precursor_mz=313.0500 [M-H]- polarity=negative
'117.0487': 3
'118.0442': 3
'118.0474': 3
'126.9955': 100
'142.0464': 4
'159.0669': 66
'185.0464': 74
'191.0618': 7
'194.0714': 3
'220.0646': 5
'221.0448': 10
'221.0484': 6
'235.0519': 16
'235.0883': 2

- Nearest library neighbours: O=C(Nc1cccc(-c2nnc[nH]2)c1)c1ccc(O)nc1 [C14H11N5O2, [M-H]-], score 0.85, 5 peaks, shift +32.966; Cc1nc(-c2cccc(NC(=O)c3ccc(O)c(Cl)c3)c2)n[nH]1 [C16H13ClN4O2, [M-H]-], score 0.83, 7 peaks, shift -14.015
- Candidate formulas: C15H11ClN4O2 (+0.7 ppm), C14H11N4O3P (+1.3 ppm), C12H12ClFN4O3 (-2.9 ppm), C10H19O7PS (-5.2 ppm), C8H16ClN4O5P (+8.3 ppm); 84 CHNOPSFCl formulas within 10 ppm
- Formula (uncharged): C15H11ClN4O2
- Predicted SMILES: O=C(Nc1cccc(-c2nnc[nH]2)c1)c1ccc(O)c(Cl)c1
- Instrument: Bruker timsTOF Pro 2
- Collision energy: 40 eV
- CCS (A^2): 176.2
